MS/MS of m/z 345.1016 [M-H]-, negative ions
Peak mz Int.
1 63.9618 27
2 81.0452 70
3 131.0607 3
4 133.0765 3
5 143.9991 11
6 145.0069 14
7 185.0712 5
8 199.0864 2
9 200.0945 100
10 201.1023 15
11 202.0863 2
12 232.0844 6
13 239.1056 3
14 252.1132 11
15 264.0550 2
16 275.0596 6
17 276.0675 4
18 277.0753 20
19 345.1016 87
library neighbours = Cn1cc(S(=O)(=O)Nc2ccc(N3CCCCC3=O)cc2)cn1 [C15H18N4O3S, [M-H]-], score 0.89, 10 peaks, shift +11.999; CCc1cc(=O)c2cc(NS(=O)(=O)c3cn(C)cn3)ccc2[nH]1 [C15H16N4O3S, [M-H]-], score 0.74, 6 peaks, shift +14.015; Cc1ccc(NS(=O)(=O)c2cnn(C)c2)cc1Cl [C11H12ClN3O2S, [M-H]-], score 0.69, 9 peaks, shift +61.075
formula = C16H18N4O3S
smiles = Cn1cc(S(=O)(=O)Nc2ccc3c(c2)N(C(=O)C2CC2)CC3)cn1
instrument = Orbitrap ID-X
collision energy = NCE 45
